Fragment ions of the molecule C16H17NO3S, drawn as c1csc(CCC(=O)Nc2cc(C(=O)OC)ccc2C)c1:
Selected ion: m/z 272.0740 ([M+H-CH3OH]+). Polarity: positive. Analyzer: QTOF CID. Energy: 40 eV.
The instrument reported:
m/z          I(rel)
-------------------------
77.0386      7
79.0540      8
97.0110      100
106.0654     14
111.0263     4
118.0643     3
119.0736     3
147.0667     3
154.0656     5
157.0880     4
165.0695     6
166.0771     8
168.0818     41
182.0967     14
183.1044     10
186.0368     4
187.0454     6
201.0614     5
Collision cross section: 159.1
